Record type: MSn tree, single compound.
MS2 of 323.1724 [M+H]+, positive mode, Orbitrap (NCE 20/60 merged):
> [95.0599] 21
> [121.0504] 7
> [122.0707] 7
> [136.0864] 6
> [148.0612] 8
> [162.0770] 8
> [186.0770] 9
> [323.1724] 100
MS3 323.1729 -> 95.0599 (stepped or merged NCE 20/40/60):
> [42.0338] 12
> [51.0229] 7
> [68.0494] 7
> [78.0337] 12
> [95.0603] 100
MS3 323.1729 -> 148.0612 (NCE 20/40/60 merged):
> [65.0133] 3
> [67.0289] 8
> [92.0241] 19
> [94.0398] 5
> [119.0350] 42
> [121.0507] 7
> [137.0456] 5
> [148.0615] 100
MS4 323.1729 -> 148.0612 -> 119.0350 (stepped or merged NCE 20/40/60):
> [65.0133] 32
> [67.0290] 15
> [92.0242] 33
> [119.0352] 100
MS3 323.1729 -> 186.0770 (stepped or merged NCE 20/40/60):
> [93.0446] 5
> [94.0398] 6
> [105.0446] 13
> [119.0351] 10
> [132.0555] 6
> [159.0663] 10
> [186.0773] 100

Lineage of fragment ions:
C16H19N8+ -(C11H12N6)-> C5H7N2+
C16H19N8+ -(C10H13N3)-> C6H6N5+ -(CH3N)-> C5H3N4+
C16H19N8+ -(C7H11N3)-> C9H8N5+
1. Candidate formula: C16H18N8
2. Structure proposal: Cc1cc(N2CC3CN(c4ncnc5nc[nH]c45)CC3C2)ncn1
